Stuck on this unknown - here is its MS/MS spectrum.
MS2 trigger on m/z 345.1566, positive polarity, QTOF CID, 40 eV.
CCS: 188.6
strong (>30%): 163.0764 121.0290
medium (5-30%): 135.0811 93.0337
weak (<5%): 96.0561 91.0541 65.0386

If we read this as [M+H]+, the neutral should be 345.1566 - 1.0073 = 344.1493 Da.
60 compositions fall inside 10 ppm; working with C17H20N4O4 (+2.5 ppm; RDBE 10).
MS2 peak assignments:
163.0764 C10H11O2+, loss of C7H10N4O2
135.0811 C9H11O+, loss of C8H10N4O3
121.0290 C7H5O2+, loss of C10H16N4O2
96.0561 C4H6N3+, loss of C13H15NO4
93.0337 C6H5O+, loss of C11H16N4O3
The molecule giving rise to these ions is CCCOc1cccc(C(=O)N2Cc3nnc(C)n3CC2C(=O)O)c1 (C17H20N4O4).
